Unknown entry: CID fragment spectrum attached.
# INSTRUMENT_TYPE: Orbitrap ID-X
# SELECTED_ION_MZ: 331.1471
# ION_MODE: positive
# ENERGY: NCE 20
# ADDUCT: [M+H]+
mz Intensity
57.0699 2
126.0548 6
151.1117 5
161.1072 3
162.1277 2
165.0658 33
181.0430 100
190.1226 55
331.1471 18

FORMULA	C18H22N2O2S
SMILES	COc1cccc(N(C)C(=S)Oc2cccc(C(C)(C)C)c2)n1
NAME	Pyributicarb
